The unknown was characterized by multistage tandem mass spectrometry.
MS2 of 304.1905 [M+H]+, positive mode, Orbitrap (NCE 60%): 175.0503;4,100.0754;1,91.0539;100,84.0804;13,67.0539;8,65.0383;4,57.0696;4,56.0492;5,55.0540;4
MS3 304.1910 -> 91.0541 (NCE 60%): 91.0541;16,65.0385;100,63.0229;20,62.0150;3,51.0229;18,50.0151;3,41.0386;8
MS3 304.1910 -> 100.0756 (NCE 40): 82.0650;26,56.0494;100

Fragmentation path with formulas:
C18H26NO3+ -(C11H19NO3)-> C7H7+
C18H26NO3+ -(C13H16O2)-> C5H10NO+
{"formula": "C18H25NO3", "smiles": "O=C(C1CCCOC1)N1CCC(OCc2ccccc2)CC1"}
